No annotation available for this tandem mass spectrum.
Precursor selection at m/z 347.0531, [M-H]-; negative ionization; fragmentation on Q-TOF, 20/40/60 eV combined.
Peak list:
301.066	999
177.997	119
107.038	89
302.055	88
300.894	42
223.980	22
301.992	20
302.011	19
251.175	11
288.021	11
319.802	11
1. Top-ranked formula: C16H16N2O3S2
2. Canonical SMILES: O=C(c1ccsc1)N1CSCC1C(=O)Nc1ccc(OC)cc1
